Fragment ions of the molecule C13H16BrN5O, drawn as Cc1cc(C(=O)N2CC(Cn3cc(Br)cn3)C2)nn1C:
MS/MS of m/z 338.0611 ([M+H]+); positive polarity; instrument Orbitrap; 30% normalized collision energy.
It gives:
123.055 54 <C6H7N2O+>
141.065 83
152.082 8 <C7H10N3O+>
192.113 100 <C10H14N3O+>
198.986 18 <C7H8BrN2+>
216.997 91
306.023 10
338.061 60 <C13H17BrN5O+>
